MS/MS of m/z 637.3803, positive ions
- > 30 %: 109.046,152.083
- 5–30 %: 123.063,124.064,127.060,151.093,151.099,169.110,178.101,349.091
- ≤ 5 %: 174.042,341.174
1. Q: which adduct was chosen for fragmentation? [2M+H]+
2. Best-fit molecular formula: C17H23FN4O
3. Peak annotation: 178.101 C11H13FN+; 127.060 C4H7N4O+
4. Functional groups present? amide; benzene ring; aryl fluoride
5. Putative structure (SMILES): Cc1c(C(=O)NC(c2ccccc2F)C(C)C)nnn1C(C)C
6. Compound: N-[1-(2-fluorophenyl)-2-methylpropyl]-5-methyl-1-(propan-2-yl)-1H-1,2,3-triazole-4-carboxamide
7. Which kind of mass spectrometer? Bruker timsTOF Pro 2
8. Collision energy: 60 eV
9. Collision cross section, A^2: 244.3
